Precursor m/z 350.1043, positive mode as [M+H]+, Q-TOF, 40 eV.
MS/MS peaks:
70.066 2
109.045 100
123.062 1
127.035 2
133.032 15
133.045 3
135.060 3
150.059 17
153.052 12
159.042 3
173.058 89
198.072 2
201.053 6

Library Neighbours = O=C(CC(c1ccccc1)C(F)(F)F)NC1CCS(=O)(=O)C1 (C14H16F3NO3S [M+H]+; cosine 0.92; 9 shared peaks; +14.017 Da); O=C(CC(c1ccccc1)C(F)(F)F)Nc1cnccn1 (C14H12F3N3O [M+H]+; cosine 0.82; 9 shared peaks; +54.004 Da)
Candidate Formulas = C15H18F3NO3S (+3.1 ppm), C8H19ClF2N7O2P (-6.9 ppm), C8H15F4N7O2S (+7.5 ppm); 87 CHNOPSFCl formulas within 10 ppm
Formula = C15H18F3NO3S
Smiles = CC1(NC(=O)CC(c2ccccc2)C(F)(F)F)CCS(=O)(=O)C1
